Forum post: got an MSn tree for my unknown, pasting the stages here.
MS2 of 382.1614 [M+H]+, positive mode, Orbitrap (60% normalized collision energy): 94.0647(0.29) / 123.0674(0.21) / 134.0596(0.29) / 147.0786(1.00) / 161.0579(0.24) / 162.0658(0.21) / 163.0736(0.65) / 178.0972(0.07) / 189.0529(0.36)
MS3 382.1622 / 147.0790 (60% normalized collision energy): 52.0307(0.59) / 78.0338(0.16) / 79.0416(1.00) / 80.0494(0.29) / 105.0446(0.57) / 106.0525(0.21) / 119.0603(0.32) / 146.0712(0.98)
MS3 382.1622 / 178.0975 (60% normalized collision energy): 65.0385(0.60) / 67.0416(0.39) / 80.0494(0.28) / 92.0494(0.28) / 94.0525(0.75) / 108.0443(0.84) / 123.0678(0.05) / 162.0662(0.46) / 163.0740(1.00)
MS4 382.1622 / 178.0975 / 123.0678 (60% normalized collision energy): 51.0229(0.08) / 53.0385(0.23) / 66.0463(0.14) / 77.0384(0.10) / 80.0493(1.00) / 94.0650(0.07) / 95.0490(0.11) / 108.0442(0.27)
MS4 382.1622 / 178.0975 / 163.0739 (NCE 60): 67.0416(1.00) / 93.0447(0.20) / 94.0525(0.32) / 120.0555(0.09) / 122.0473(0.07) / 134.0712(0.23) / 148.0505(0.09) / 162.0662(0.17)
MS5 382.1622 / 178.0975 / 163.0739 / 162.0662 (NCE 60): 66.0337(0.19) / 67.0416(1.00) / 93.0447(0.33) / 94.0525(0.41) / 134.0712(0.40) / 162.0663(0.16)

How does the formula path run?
C18H20N7O3+, minus C10H11N4O3 gives C8H9N3+
MolecularFormula: C18H19N7O3. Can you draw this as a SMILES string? COc1ccc(NC(=O)NCc2cccc(C(N)=O)c2)cc1-n1nnnc1C.
